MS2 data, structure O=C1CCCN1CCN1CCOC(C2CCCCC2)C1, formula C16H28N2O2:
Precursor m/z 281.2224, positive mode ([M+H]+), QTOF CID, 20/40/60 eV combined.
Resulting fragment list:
mz,intensity,formula
69.033,9,C4H5O+
84.081,8,C5H10N+
112.076,100,C6H10NO+
281.223,90,C16H29N2O2+
CCS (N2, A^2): 172.1
